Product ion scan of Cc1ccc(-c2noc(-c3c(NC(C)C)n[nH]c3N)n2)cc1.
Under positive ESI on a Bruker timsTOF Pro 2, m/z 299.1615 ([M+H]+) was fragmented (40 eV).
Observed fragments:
strong (>30%): 125.0464 149.0829 240.0884 [C12H10N5O+]
medium (5-30%): 121.0765 127.0618 133.0766 [C8H9N2+] 139.0983 [C6H11N4+] 150.0415 [C5H4N5O+] 167.0933 257.1153 [C12H13N6O+]
weak (<5%): 91.0547 [C7H7+] 94.0656 97.0512 [C3H5N4+] 99.0670 [C3H7N4+] 122.0714 [C6H8N3+] 125.0832 [C5H9N4+] 131.0605 [C8H7N2+] 158.0721 165.0774 184.0875
CCS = 177.6
